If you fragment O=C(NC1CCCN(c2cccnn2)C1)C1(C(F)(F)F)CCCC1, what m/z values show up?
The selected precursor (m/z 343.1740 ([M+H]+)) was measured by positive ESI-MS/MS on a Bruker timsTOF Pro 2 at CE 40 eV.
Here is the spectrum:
- Major (above 30% of base peak): 162.103
- Moderate (5-30%): 108.056 / 117.052 / 134.072 / 248.126 / 343.175
- Minor (below 5%): 96.056 / 97.045 / 120.056 / 180.114
